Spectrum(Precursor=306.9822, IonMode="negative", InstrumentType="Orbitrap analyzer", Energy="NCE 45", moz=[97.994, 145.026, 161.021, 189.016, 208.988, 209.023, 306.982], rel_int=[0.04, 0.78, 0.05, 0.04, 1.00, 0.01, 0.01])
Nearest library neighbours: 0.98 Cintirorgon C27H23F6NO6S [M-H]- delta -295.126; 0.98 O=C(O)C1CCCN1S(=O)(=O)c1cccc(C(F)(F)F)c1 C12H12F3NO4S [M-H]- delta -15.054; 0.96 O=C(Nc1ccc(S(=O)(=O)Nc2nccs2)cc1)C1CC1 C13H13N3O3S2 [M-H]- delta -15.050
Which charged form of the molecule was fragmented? [M-H]-
Which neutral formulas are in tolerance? C10H7F2O7P (-0.9 ppm), C10H7F3N2O2S2 (-2.0 ppm), C12H5FN2O5S (-2.7 ppm); 38 CHNOPSFCl formulas within 5 ppm
Based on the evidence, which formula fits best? C10H7F3N2O2S2
The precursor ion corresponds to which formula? C10H6F3N2O2S2-
How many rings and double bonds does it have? 7
Functional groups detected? sulfonamide, benzene ring, thiazole, trifluoromethyl
Molecular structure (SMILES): O=S(=O)(Nc1nccs1)c1cccc(C(F)(F)F)c1
